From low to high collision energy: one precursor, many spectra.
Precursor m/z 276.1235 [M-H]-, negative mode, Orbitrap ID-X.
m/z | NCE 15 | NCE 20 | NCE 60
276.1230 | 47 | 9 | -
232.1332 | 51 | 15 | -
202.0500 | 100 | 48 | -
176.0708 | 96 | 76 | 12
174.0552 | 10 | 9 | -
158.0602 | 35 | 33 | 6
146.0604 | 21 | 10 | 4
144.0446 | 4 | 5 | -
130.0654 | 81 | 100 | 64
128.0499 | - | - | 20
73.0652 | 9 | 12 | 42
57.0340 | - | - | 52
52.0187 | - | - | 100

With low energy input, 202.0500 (C11H8NO3-) is the prominent product ion; with high energy input, 52.0187 (C3H2N-) is.
fragments: 232.1332 C14H18NO2-, 202.0500 C11H8NO3-, 176.0708 C10H10NO2-, 158.0602 C10H8NO-, 146.0604 C9H8NO-, 130.0654 C9H8N-, 128.0499 C9H6N-, 73.0652 C4H9O-
formula: C15H19NO4
smiles: c1cccc2c1N(C(=O)OC(C)(C)C)C(C(=O)O)CC2
